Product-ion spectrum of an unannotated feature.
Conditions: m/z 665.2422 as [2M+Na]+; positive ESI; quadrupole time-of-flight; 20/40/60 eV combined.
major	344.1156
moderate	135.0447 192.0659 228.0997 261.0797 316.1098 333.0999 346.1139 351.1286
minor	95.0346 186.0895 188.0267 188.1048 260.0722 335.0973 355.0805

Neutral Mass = 321.1259
Precursor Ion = C28H38N10NaO4S2+
Fragments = 228.0997 C12H15NNaO2+, 188.1048 C10H15NNaO+, 186.0895 C10H13NNaO+
Formula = C14H19N5O2S
Rdbe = 8
Groups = amide, thioether, benzene ring
Smiles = CCOc1ccc(CN(C)C(=O)CSc2nnnn2C)cc1
